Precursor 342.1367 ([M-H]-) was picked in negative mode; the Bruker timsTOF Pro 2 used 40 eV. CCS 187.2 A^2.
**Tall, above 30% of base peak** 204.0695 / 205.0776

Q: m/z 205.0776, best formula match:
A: C14H9N2-
Q: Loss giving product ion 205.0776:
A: C6H7N3O
Q: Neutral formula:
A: C20H17N5O
Q: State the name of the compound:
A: N-[(1-methyl-1H-pyrazol-5-yl)methyl]-2-(pyridin-4-yl)quinoline-4-carboxamide
Q: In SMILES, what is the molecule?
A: Cn1nccc1CNC(=O)c1cc(-c2ccncc2)nc2ccccc12
